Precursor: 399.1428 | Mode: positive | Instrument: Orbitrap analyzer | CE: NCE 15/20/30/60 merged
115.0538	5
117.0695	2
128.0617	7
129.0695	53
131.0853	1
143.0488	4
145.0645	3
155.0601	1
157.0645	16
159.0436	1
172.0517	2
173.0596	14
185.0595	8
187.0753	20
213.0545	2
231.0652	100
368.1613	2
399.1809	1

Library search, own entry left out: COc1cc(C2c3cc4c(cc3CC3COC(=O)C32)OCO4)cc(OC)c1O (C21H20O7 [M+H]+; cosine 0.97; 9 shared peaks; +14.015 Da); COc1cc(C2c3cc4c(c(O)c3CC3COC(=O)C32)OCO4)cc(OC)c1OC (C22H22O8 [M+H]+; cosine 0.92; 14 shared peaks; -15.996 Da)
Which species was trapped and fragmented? [M+H]+
Possible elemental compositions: C17H23ClN4O5 (-0.4 ppm), C14H26N2O9S (-0.9 ppm), C10H23ClN10O3S (-2.2 ppm), C22H22O7 (-2.6 ppm); 79 CHNOPSFCl formulas within 5 ppm
What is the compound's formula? C22H22O7
Fragmentation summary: 231.0652 C13H11O4+, 187.0753 C12H11O2+, 173.0596 C11H9O2+, 157.0645 C11H9O+, 129.0695 C10H9+
Ontology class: Lignan lactones
Assign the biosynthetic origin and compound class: Shikimates and Phenylpropanoids > Lignans
Structure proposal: COc1cc(C2c3cc4c(cc3CC3COC(=O)C32)OCO4)cc(OC)c1OC
Q: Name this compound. Deoxypodophyllotoxin
Which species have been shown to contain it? Anthriscus sylvestris, Podophyllum peltatum, Sinopodophyllum hexandrum and 25 more
